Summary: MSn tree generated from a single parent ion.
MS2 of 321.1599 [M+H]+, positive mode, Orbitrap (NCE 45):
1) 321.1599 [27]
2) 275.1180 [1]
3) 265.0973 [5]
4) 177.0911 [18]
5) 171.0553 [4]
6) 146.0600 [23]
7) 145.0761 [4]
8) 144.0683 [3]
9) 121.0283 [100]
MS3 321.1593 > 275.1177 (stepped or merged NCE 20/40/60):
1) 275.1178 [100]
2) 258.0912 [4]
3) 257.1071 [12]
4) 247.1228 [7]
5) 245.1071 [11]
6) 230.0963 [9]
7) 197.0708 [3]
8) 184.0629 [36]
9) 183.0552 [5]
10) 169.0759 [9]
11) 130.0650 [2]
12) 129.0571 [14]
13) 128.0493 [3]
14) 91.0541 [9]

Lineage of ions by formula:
C20H21N2O2+ -(C2H6O)-> C18H15N2O+
Formula: C20H20N2O2
Smiles: c1(OCC(C)C)ccc(C(=O)Nc2cccc3ncccc23)cc1
